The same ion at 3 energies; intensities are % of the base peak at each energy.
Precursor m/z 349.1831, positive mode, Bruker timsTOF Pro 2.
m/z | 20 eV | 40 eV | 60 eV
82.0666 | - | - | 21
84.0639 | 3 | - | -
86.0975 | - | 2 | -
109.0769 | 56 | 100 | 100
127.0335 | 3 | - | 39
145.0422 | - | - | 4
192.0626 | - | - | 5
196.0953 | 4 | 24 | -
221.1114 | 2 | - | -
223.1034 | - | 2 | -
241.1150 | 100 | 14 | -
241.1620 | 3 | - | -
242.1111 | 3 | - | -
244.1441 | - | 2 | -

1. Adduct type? [M+H]+
2. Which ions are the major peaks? 241.1150 C12H15F2N2O+, 196.0953 C11H12F2N+, 127.0335 C7H5F2+, 82.0666 C5H8N+
3. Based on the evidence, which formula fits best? C18H22F2N4O
4. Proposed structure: CC(NC1CCCN(Cc2ccc(F)cc2F)C1=O)c1ccnn1C
